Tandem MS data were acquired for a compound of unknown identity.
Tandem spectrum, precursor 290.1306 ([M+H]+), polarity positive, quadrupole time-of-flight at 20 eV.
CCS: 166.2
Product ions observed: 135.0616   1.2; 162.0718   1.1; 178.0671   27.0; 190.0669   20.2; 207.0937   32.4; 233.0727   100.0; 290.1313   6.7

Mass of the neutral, [M+H]+ basis: 290.1306 - 1.0073 = 289.1233 Da
Elemental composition C15H16FN3O2 (+2.3 ppm, RDBE 9), picked from 25 formulas within 10 ppm.
The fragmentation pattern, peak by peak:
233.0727 C12H10FN2O2+, loss of C3H7N
207.0937 C11H12FN2O+, loss of C4H5NO
190.0669 C11H9FNO+, loss of C4H8N2O
178.0671 C10H9FNO+, loss of C5H8N2O
Bond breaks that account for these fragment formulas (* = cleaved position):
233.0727 *C(=O)NCCc1coc(-c2ccc(F)cc2)n1
207.0937 *NCCc1coc(-c2ccc(F)cc2)n1
190.0669 *CCc1coc(-c2ccc(F)cc2)n1
178.0671 *Cc1coc(-c2ccc(F)cc2)n1
Verdict: O=C(NCCc1coc(-c2ccc(F)cc2)n1)NC1CC1 (formula C15H16FN3O2).
